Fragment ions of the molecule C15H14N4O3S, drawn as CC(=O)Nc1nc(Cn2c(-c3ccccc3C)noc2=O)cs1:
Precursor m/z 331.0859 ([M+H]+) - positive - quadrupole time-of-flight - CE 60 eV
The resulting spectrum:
113.0177 100 / 86.0073 17 / 70.9963 14 / 69.0462 3
